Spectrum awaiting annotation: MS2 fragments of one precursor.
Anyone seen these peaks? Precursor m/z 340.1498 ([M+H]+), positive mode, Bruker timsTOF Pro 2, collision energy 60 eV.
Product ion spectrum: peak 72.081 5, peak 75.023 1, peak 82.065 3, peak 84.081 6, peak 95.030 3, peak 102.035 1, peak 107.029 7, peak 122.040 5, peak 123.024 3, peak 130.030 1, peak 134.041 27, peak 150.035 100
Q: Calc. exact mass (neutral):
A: 339.1417
Q: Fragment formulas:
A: 134.041 C8H5FN+, 84.081 C5H10N+, 72.081 C4H10N+
Q: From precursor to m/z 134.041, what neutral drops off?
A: C8H18N2O2S
Q: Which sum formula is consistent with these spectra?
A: C16H22FN3O2S
Q: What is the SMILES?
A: CCN(C)CC1CCN(S(=O)(=O)c2c[nH]c3cccc(F)c23)C1
